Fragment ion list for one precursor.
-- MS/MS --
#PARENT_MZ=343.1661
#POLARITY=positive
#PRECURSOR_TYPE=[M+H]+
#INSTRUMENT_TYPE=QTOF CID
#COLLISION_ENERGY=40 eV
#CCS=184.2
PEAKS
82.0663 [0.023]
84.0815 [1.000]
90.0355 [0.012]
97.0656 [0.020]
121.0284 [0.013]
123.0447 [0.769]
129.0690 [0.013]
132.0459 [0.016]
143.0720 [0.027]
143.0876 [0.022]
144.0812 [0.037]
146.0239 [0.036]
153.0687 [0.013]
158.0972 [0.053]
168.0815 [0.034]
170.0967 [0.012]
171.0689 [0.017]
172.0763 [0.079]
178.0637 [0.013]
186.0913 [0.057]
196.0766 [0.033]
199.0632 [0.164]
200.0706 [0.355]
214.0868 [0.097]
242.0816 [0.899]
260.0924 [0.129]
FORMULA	C19H22N2O4
SMILES	Cc1cc(C)c(C(=O)Nc2cccc(C(=O)OC3CCNCC3)c2)o1
NAME	piperidin-4-yl 3-(3,5-dimethylfuran-2-amido)benzoate
